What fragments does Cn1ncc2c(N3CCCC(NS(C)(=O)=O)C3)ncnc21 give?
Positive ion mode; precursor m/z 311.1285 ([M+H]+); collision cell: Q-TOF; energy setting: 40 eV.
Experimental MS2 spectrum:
mz,Relative intensity,assignment
133.0515,6,C6H5N4+
134.0587,4,
148.0740,4,
149.0708,2,
150.0780,7,C6H8N5+
162.0780,67,C7H8N5+
164.0923,5,C7H10N5+
174.0779,10,C8H8N5+
175.0857,12,
176.0925,7,C8H10N5+
177.1008,11,
187.0857,3,
188.0936,95,C9H10N5+
190.1080,5,C9H12N5+
202.1089,6,C10H12N5+
203.1146,9,
214.1090,2,C11H12N5+
216.1247,100,C11H14N5+
231.1348,2,C11H15N6+
311.1291,22,C12H19N6O2S+
CCS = 165.3
